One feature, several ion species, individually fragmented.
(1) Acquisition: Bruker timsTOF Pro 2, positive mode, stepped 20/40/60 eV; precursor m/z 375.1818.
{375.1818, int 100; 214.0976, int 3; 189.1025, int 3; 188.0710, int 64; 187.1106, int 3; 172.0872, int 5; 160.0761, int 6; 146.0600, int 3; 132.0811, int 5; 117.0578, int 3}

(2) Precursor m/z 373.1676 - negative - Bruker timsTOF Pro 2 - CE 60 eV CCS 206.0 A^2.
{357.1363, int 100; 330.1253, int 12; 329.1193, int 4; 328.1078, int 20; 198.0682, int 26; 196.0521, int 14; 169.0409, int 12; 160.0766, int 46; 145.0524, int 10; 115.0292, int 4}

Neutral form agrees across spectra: 374.1745 from 375.1818 as [M+H]+, 374.1749 from 373.1676 as [M-H]-.
- Formula: C22H22N4O2
- Assign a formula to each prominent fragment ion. from the [M-H]- precursor, 357.1363 C21H17N4O2-; 328.1078 C20H14N3O2-; 198.0682 C11H8N3O-; 196.0521 C11H6N3O-; 160.0766 C10H10NO-
- Structure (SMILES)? CN(C)c1ccc2cc(NC(=O)c3ccc4c(c3)CCC(=O)N4C)ccc2n1
